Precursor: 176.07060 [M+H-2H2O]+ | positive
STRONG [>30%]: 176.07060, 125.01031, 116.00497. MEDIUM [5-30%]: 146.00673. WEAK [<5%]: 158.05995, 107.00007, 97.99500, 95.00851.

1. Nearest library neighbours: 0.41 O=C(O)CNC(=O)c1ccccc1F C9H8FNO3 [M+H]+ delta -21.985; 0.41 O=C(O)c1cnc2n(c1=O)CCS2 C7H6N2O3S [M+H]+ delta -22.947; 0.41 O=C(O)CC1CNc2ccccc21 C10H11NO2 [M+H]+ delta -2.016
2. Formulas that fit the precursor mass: C10H13NO4 (0.0 ppm), C8H15F2NOS (+1.0 ppm), C5H14ClN5O2 (+4.0 ppm)
3. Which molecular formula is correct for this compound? C10H13NO4
4. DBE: 5
5. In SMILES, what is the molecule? Cc1cccc(=O)n1CC(C)(O)C(=O)O
6. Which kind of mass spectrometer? Orbitrap ID-X
7. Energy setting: NCE 20
